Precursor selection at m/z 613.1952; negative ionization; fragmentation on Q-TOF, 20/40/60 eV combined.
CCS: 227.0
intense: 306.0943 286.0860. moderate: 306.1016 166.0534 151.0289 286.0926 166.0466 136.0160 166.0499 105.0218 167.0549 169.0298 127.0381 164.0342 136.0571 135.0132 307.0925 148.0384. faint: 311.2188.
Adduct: [2M-H]-
Formula: C16H15F2NO3
Name: N-[2-(2,6-difluorophenyl)ethyl]-2-hydroxy-4-methoxybenzamide
Smiles: COc1ccc(C(=O)NCCc2c(F)cccc2F)c(O)c1
